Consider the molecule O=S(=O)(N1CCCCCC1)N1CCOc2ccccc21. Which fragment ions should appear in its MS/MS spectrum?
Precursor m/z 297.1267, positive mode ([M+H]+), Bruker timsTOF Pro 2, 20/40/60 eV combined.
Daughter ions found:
# Ion m/z	Abund	ion
100.112	0.28	C6H14N+
106.065	0.31	C7H8N+
120.045	0.35	C7H6NO+
134.060	1.00	C8H8NO+
135.068	0.71	C8H9NO+
150.055	0.34
198.023	0.29	C8H8NO3S+
CCS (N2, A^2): 229.4
